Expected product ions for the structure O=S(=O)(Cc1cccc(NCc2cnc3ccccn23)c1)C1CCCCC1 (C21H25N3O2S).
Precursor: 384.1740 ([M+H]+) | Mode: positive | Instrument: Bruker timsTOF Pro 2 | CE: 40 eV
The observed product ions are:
118.066 37 C8H8N+
119.061 74 C7H7N2+
131.061 545 C8H7N2+
236.119 87 C15H14N3+
237.127 999
384.173 36 C21H26N3O2S+
CCS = 186.2
